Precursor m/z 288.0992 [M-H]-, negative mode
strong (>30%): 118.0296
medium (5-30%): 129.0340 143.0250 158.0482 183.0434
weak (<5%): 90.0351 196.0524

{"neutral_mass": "289.1063", "candidate_formulas": "C14H15N3O4 (+0.8 ppm), C10H22F2NO2PS (-4.2 ppm), C11H22ClF2NOS (-4.8 ppm); 31 CHNOPSFCl formulas within 10 ppm", "formula": "C14H15N3O4", "smiles": "COC(=O)CNC(=O)c1cc(-c2ccc(OC)cc2)n[nH]1", "instrument": "Bruker timsTOF Pro 2", "collision_energy": "60 eV", "ccs": "175.0"}
